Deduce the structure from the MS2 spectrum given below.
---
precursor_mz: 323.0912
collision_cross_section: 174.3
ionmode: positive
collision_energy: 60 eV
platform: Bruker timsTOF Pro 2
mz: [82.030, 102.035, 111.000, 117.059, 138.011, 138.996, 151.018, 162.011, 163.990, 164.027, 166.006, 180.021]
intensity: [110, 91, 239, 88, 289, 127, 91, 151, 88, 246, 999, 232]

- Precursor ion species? [M+H]+
- Which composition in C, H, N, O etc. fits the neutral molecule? C14H15ClN4O3
- Give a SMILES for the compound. Cn1c(CNc2cc(Cl)ccc2C(N)=O)cc(=O)n(C)c1=O
